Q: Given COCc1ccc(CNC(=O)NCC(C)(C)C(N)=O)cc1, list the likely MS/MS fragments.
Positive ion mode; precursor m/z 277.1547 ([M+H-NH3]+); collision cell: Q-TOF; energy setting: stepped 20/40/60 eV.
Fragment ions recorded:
[277.155, 15.9],[135.081, 100.0],[119.049, 22.4],[105.070, 31.9],[103.055, 14.9],[100.076, 26.8],[91.055, 42.3],[72.081, 27.2].
